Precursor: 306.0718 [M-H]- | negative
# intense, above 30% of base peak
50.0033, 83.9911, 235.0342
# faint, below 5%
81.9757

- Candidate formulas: C14H14FN3O2S (0.0 ppm), C6H16ClF2N7OS (-0.9 ppm), C13H13N3O6 (-4.4 ppm), C9H9F4N7O (-4.5 ppm); 25 CHNOPSFCl formulas within 5 ppm
- So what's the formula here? C14H14FN3O2S
- Any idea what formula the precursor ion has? C14H13FN3O2S-
- Note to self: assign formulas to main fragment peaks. 235.0342 C11H8FN2OS-, 83.9911 C3H2NS-, 81.9757 C3NS-
- Give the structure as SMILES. CCNC(=O)c1nc(C(=O)NCc2ccccc2F)cs1
- Instrument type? Orbitrap ID-X, MSn scans merged into one pseudo-MS2
- Collision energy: stepped or merged NCE 20/30/40/60
